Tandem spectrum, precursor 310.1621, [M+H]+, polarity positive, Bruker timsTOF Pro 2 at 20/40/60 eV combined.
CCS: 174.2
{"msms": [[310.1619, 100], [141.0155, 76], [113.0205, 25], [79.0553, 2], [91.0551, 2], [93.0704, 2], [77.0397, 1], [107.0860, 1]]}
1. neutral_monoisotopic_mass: 309.1540
2. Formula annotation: C17H21F2NO2
3. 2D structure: O=C(c1ccc(F)c(F)c1)N1CCC2(CCC(O)CC2)CC1
4. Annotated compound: 3-(3,4-difluorobenzoyl)-3-azaspiro[5.5]undecan-9-ol
